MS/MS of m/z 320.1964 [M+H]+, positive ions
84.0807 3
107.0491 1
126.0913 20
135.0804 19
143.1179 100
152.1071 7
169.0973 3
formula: C17H25N3O3
fragments: 152.1071 C9H14NO+, 143.1179 C7H15N2O+, 135.0804 C9H11O+, 126.0913 C7H12NO+, 84.0807 C5H10N+
smiles: CC(=O)N1CCC(NC(=O)NC(C)Cc2ccc(O)cc2)CC1
instrument: Orbitrap ID-X
collision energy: NCE 20
